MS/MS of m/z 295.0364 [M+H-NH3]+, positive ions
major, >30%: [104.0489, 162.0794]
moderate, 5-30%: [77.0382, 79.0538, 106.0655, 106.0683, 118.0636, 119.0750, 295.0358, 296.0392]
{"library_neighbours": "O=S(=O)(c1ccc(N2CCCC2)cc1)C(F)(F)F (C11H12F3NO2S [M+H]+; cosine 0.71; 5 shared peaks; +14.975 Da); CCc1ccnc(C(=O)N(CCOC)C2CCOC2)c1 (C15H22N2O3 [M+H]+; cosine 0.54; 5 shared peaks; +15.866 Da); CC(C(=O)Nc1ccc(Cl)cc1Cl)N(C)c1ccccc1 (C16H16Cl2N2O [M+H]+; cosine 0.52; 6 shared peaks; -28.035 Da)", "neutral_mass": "311.0551", "candidate_formulas": "C10H12F3N3O3S (+1.7 ppm), C8H15ClN5O4P (+2.1 ppm), C15H9N3O5 (+4.7 ppm), C16H10FN3OS (+9.0 ppm), C7H16F3N3O3S2 (-9.1 ppm); 67 CHNOPSFCl formulas within 10 ppm", "formula": "C10H12F3N3O3S", "diagnostic_ions": "77.0382 = phenyl", "rdbe": "5", "groups": "sulfone, aniline nitrogen, urea, benzene ring, trifluoromethyl", "smiles": "NC(=O)NCCNc1ccccc1S(=O)(=O)C(F)(F)F", "instrument": "Bruker timsTOF Pro 2", "collision_energy": "20/40/60 eV combined", "ccs": "149.4"}
